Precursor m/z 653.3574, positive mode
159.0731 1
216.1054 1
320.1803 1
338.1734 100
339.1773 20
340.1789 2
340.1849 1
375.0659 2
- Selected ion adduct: [2M+Na]+
- Identify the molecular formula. C19H25NO3
- Peak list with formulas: 338.1734 C19H25NNaO3+
- Degree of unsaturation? 8
- List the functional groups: amide; alcohol; benzene ring; furan
- SMILES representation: Cc1ccc2c(CC(=O)N3CCC(O)CC(C)(C)C3)coc2c1
- MS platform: Bruker timsTOF Pro 2
- CE: 60 eV
- Collision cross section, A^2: 249.6
